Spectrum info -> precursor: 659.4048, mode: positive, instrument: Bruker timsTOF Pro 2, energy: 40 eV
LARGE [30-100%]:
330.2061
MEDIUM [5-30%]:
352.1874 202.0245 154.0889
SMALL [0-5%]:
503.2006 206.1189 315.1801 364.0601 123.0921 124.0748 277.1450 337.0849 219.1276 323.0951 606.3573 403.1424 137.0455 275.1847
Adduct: [2M+H]+
Formula: C20H27NO3
Fragments: 330.2061 C20H28NO3+, 206.1189 C12H16NO2+
Smiles: CC1CCCC(C(=O)N2CCC(c3ccccc3C(=O)O)CC2)C1
Name: 2-[1-(3-methylcyclohexanecarbonyl)piperidin-4-yl]benzoic acid
